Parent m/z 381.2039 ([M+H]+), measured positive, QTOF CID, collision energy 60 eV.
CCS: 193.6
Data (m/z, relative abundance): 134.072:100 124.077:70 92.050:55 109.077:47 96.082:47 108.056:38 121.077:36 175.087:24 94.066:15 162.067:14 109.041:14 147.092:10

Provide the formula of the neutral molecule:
C20H24N6O2
Give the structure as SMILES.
Cc1cccnc1NC(=O)C1CCCN(Cc2cc(-c3cnn(C)c3)no2)C1
